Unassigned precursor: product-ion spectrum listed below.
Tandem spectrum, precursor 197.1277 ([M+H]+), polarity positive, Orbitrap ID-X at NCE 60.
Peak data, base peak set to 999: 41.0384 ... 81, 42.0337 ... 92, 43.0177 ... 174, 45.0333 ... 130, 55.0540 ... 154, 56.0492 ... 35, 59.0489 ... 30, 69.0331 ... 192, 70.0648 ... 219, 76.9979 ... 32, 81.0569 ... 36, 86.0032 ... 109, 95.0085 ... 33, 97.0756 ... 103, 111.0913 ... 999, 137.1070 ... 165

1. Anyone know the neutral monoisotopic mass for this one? 196.1212
2. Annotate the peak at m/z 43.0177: C2H3O+
3. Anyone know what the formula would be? C10H16N2O2
4. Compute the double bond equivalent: 4
5. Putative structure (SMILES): Cc1nn(C(C)CC(=O)O)c(C)c1C
